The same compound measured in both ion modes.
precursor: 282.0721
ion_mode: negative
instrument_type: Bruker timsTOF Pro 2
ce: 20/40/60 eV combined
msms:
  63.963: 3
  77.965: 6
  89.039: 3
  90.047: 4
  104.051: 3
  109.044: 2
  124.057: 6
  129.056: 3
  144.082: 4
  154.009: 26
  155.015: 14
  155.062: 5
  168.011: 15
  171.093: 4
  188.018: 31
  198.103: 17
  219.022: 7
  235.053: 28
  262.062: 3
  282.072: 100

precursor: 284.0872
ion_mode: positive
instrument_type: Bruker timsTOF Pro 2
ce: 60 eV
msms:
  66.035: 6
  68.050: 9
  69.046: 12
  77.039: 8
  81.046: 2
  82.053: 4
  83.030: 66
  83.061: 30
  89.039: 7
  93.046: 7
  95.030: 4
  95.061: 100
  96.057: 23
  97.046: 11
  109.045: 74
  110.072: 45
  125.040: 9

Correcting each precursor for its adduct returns 283.0794 from 282.0721 as [M-H]-, 283.0799 from 284.0872 as [M+H]+.
Write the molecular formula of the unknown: C12H14FN3O2S. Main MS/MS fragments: from the [M+H]+ precursor, 110.072 C5H8N3+, 109.045 C7H6F+, 97.046 C6H6F+, 83.061 C4H7N2+, 69.046 C3H5N2+. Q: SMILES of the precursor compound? Cc1ccc(S(=O)(=O)NCc2cnn(C)c2)c(F)c1. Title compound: 2-fluoro-4-methyl-N-[(1-methyl-1H-pyrazol-4-yl)methyl]benzene-1-sulfonamide.
